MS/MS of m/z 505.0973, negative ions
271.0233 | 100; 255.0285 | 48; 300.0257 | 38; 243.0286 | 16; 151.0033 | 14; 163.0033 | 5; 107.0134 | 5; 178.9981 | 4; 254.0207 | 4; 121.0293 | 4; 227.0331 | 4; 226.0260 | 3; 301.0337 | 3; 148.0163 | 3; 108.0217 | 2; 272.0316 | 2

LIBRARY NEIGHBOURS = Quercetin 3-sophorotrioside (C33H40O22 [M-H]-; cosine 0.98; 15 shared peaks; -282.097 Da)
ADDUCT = [M-H]-
CANDIDATE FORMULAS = C20H26Cl2FN4O4P (-1.4 ppm), C20H17ClF6N6O (-2.1 ppm), C23H22O13 (-2.9 ppm), C20H25ClFN2O8P (+4.9 ppm); 284 CHNOPSFCl formulas within 5 ppm
FORMULA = C23H22O13
FRAGMENTS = 300.0257 C15H8O7-, 271.0233 C14H7O6-, 255.0285 C14H7O5-, 254.0207 C14H6O5-, 163.0033 C8H3O4-, 151.0033 C7H3O4-, 121.0293 C7H5O2-, 107.0134 C6H3O2-
DIAGNOSTIC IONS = 151.0033 = flavonoid A-ring RDA ion (1,3A-)
CLASS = Phenylpropanoids and polyketides > Flavonoids > Flavonoid glycosides
NP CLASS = Shikimates and Phenylpropanoids > Flavonoids
SMILES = CC(=O)OCC1OC(Oc2c(-c3ccc(O)c(O)c3)oc3cc(O)cc(O)c3c2=O)C(O)C(O)C1O
REPORTED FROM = Morus alba, Consolida oliveriana, Morus indica, Morus bombycis, among others
INSTRUMENT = Orbitrap ID-X
COLLISION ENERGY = NCE 60
